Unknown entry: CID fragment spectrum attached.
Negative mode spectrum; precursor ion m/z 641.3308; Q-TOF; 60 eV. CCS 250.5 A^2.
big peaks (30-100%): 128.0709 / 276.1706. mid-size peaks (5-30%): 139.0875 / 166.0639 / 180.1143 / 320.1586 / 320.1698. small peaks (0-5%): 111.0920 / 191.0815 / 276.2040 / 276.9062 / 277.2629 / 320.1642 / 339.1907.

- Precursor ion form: [2M-H]-
- Which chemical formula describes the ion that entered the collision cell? C32H45N6O8-
- Neutral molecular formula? C16H23N3O4
- Structure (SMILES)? O=C(O)CC1CCCN1C(=O)CCc1nc(C2CCCC2)no1
